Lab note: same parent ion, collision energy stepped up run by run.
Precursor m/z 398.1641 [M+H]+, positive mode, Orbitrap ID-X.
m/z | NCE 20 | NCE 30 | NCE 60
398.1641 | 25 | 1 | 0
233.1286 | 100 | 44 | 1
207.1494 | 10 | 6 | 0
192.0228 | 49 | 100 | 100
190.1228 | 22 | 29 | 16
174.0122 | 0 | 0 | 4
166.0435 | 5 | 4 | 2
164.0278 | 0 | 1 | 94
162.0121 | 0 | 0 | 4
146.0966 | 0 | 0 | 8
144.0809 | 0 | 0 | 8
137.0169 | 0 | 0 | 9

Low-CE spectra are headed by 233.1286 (C13H17N2O2+); high-CE spectra are headed by 192.0228 (C8H6N3OS+).
- Annotate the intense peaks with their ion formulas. 233.1286 C13H17N2O2+; 192.0228 C8H6N3OS+; 190.1228 C12H16NO+; 164.0278 C7H6N3S+
- Neutral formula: C20H23N5O2S
- Which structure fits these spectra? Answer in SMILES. CNc1c(C(=O)NCCc2ccccc2N2CCOCC2)sc2nccnc12
